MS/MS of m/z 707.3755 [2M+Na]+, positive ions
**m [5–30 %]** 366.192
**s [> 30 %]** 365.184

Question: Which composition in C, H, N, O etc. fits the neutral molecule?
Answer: C20H26N2O3
Question: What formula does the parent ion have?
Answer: C40H52N4NaO6+
Question: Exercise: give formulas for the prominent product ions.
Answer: 365.184 C20H26N2NaO3+
Question: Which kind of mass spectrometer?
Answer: Bruker timsTOF Pro 2
Question: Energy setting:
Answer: 20 eV
Question: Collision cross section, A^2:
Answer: 261.1
